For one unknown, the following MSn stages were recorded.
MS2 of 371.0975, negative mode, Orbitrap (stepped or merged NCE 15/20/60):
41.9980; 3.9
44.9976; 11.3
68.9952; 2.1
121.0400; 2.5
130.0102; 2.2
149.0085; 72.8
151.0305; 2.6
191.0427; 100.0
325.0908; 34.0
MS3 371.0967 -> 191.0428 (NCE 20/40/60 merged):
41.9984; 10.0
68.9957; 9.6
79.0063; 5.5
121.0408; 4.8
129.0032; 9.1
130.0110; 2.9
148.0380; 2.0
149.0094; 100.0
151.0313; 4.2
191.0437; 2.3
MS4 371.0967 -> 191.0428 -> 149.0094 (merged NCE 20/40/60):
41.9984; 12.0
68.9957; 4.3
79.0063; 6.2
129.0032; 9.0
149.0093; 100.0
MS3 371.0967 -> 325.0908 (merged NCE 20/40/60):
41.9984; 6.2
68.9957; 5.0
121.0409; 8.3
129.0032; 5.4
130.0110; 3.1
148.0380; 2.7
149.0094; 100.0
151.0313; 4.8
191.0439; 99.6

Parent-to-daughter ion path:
C15H14F3N4O4- -(CH2O2)-> C14H12F3N4O2-
1. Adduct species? [M+HCOO]-
2. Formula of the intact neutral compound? C14H13F3N4O2
3. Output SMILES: CC(C(=O)NCc1ccncc1)n1nc(C(F)(F)F)ccc1=O
